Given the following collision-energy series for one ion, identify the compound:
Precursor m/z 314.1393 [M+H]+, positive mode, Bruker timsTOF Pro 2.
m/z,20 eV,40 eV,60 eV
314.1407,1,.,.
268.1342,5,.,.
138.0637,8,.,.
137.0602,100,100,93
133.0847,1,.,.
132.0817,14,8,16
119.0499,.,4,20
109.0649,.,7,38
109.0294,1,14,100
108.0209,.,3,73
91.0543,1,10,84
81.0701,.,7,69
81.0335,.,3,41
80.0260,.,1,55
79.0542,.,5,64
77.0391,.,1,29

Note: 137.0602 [C8H9O2+] is the top peak at low CE, replaced by 109.0294 [C6H5O2+] once the energy is high.
{"fragments": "137.0602 C8H9O2+; 132.0817 C9H10N+; 119.0499 C8H7O+; 109.0649 C7H9O+; 109.0294 C6H5O2+; 108.0209 C6H4O2+; 91.0543 C7H7+; 81.0701 C6H9+", "formula": "C18H19NO4", "smiles": "c1ccc2c(c1)CCN(C(=O)c1ccoc1CCC)C2C(=O)O"}
